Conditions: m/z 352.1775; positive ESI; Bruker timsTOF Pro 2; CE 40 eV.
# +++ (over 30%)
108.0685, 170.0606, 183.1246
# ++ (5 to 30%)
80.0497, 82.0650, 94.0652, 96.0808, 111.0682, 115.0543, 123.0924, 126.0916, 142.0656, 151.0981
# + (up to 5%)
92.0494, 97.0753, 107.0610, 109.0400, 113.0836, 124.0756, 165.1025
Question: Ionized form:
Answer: [M+H]+
Question: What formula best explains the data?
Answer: C19H21N5O2
Question: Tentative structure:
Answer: c1c(C2CN(C(=O)c3c[nH]cc3-c3ccccc3)CC2OC)nnn1C
